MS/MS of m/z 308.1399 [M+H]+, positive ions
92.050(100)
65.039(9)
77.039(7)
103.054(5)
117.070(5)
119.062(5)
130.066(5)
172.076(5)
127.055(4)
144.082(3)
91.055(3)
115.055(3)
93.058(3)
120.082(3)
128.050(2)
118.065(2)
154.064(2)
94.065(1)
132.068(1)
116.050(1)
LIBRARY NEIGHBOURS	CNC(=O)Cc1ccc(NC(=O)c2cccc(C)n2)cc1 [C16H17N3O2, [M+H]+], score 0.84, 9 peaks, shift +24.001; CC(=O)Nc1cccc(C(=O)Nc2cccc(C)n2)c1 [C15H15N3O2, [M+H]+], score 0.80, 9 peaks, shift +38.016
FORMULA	C18H17N3O2
FRAGMENTS	130.066 C9H8N+; 119.062 C7H7N2+; 103.054 C8H7+; 92.050 C6H6N+; 91.055 C7H7+; 77.039 C6H5+
SMILES	CCc1ccccc1NC(=O)c1cnc2ccc(C)cn2c1=O
NAME	N-(2-ethylphenyl)-7-methyl-4-oxo-4H-pyrido[1,2-a]pyrimidine-3-carboxamide
INSTRUMENT	Bruker timsTOF Pro 2
COLLISION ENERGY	60 eV
CCS	180.6
